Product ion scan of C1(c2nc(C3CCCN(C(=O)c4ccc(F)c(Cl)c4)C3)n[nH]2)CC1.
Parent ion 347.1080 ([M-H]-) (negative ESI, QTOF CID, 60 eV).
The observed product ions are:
strong (>30%): 121.064 134.072 [C7H8N3-] 160.088 [C9H10N3-] 189.114 [C10H13N4-]
medium (5-30%): 128.991 [C6H3ClF-] 146.059 147.080 161.083 [C8H9N4-] 162.103 [C9H12N3-] 174.104 [C10H12N3-]
weak (<5%): 132.057 158.072 [C9H8N3-] 161.095 162.036 [C9H5FNO-] 239.063 244.088
Ion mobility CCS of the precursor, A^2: 181.2
